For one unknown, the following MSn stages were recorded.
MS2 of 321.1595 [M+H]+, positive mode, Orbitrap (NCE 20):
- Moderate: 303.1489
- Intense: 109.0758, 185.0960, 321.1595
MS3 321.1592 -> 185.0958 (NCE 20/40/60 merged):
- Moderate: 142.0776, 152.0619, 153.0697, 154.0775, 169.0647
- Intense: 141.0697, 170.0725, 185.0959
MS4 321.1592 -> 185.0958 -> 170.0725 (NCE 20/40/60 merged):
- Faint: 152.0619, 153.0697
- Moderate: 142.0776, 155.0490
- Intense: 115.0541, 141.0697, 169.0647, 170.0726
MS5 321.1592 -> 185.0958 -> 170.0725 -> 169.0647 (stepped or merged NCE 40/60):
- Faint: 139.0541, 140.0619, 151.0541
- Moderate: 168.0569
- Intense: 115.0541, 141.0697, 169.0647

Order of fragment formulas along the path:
C20H21N2O2+ -(C7H8N2O)-> C13H13O+ -(CH3)-> C12H10O+ -(H)-> C12H9O+
Question: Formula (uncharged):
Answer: C20H20N2O2
Question: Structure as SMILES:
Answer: c1c(C(C)C(=O)NCc2ccccn2)ccc2cc(OC)ccc12
